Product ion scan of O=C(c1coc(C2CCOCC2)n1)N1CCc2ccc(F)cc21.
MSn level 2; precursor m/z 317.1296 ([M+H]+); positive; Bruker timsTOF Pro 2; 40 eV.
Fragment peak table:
Dominant (>30%): 94.0654	150.0554	152.0708	180.0659 | Intermediate (5-30%): 67.0546	79.0545	96.0809	106.0654	122.0604	124.0759	134.0604	162.0554
CCS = 174.8
